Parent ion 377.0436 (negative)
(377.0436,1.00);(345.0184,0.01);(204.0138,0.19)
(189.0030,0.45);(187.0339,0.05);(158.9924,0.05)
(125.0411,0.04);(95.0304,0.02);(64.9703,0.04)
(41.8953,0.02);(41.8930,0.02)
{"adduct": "[M-H]-", "neutral_mass": "378.0508", "candidate_formulas": "C17H15FN2O3S2 (+0.2 ppm), C14H12Cl2N8O (-0.6 ppm), C25H11FOS (-1.6 ppm), C25H8F2O2 (+4.3 ppm), C16H20ClFO3S2 (-4.7 ppm); 102 CHNOPSFCl formulas within 5 ppm", "formula": "C17H15FN2O3S2", "fragments": "204.0138 C7H7FNO3S-; 189.0030 C7H6FO3S-; 187.0339 C10H7N2S-; 158.9924 C6H4FO2S-; 125.0411 C7H6FO-; 64.9703 HO2S-", "smiles": "COc1ccc(F)cc1S(=O)(=O)NCc1cccnc1-c1ccsc1", "instrument": "Orbitrap ID-X", "collision_energy": "NCE 20"}
